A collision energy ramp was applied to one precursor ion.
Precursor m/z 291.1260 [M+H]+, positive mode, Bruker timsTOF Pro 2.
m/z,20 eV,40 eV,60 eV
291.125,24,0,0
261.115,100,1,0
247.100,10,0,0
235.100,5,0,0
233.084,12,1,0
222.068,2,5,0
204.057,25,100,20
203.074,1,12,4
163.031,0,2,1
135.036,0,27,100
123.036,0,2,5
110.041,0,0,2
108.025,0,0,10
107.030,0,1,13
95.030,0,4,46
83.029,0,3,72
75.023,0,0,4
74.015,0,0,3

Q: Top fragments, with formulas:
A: 261.115 C13H14FN4O+, 233.084 C11H10FN4O+, 204.057 C10H7FN3O+, 203.074 C10H8FN4+, 95.030 C6H4F+
Q: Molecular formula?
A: C14H15FN4O2
Q: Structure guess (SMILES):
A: Cc1nc(C(=O)N2CCCOC2)nn1-c1ccc(F)cc1
